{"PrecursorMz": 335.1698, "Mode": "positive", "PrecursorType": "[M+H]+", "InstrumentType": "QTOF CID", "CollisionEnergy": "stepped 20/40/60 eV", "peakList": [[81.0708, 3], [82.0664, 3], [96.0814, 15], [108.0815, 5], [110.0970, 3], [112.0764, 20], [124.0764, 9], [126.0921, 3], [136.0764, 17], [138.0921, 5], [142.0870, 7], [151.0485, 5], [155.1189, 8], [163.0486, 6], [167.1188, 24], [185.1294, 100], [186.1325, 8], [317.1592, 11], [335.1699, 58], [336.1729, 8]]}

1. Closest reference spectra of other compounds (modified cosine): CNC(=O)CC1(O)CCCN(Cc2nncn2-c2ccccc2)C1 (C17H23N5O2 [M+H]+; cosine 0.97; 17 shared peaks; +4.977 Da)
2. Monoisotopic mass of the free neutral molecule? 334.1617
3. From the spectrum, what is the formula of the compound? C14H21F3N4O2
4. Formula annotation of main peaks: 317.1592 C14H20F3N4O+; 185.1294 C9H17N2O2+; 155.1189 C8H15N2O+; 112.0764 C6H10NO+; 96.0814 C6H10N+
5. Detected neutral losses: H2O (water) to 317.1592
6. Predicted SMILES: CNC(=O)CC1(O)CCCN(Cc2nccn2CC(F)(F)F)C1
